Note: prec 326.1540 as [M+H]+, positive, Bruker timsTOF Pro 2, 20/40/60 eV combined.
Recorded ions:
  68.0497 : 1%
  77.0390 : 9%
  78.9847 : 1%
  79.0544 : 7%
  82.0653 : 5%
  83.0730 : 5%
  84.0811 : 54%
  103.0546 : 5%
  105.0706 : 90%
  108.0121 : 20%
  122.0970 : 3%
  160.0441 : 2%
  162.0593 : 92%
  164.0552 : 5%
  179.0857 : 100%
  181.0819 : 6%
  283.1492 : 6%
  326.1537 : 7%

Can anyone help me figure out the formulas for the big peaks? 162.0593 C6H12NO2S+, 108.0121 C2H6NO2S+, 105.0706 C8H9+, 84.0811 C5H10N+, 77.0390 C6H5+. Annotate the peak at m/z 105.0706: C8H9+. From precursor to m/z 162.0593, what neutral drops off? C9H12N2O. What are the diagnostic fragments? 84.0811 = tetrahydropyridinium (piperidine type); 77.0390 = phenyl. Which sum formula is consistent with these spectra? C15H23N3O3S. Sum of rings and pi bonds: 6. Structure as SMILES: Cc1ccccc1CNC(=O)NC1CCN(S(C)(=O)=O)CC1.
